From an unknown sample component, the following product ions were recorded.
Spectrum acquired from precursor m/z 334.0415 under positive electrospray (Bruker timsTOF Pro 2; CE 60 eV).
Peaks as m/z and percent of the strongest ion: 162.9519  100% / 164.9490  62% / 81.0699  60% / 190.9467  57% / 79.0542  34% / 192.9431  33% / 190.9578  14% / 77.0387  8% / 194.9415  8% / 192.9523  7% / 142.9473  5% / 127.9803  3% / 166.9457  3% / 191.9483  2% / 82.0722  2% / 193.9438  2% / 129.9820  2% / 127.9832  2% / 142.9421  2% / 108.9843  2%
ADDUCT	[M+H]+
FORMULA	C14H14Cl2FNO3
SMILES	O=C(NC1CCC(C(=O)O)CC1)c1cc(F)c(Cl)cc1Cl
